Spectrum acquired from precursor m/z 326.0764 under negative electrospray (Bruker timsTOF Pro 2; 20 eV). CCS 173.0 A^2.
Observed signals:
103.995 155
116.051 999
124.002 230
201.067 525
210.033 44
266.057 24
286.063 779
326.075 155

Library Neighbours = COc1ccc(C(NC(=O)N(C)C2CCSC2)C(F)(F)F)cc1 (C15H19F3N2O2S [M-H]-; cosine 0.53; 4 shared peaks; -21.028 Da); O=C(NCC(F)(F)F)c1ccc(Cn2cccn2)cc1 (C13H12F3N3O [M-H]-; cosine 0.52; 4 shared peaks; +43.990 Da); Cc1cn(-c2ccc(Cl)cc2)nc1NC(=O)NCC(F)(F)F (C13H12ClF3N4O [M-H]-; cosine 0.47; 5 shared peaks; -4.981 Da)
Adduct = [M-H]-
Formula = C14H12F3N3O3
Groups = ester; amide; methoxy; benzene ring; pyrazole; trifluoromethyl
Smiles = COC(=O)c1cc(C(=O)NCC(F)(F)F)n(-c2ccccc2)n1
